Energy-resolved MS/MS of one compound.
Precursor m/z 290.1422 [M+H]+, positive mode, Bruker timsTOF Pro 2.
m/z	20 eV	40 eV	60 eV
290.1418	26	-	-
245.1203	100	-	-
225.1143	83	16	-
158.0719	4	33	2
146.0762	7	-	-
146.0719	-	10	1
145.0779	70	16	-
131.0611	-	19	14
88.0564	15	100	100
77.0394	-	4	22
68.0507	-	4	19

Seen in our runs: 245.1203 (C13H14FN4+) tops the low-energy scan, 88.0564 (C4H7FN+) tops the high-energy scan.
{"fragments": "245.1203 C13H14FN4+; 145.0779 C6H10FN2O+; 131.0611 C5H8FN2O+; 88.0564 C4H7FN+; 68.0507 C4H6N+", "formula": "C14H16FN5O", "smiles": "NC(=O)C1CC(F)CN1Cc1nncn1-c1ccccc1"}
